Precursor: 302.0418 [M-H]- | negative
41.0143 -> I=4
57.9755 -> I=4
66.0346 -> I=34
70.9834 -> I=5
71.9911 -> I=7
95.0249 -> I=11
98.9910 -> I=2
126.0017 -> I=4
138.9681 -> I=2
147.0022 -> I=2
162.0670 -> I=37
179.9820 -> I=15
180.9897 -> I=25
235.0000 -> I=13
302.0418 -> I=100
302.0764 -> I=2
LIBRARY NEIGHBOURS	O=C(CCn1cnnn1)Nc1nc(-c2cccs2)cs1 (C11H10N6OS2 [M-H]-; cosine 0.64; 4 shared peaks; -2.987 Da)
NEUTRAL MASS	303.0500
FORMULA	C14H13N3OS2
FRAGMENTS	235.0000 C10H7N2OS2-, 180.9897 C7H5N2S2-, 179.9820 C7H4N2S2-, 126.0017 C5H4NOS-, 66.0346 C4H4N-
GROUPS	amide; thiophene; thiazole
SMILES	c1ccn(CCC(=O)Nc2nc(-c3cccs3)cs2)c1
INSTRUMENT	Orbitrap ID-X, MSn scans merged into one pseudo-MS2
COLLISION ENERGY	NCE 20/40/45/60 merged
